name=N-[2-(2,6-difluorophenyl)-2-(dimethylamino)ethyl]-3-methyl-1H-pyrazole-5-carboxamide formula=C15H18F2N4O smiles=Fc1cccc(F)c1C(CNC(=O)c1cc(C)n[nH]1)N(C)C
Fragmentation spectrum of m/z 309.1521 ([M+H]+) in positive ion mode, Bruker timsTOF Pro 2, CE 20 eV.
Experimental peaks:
**DOMINANT** 109.040	264.095
**INTERMEDIATE** 247.068	309.152
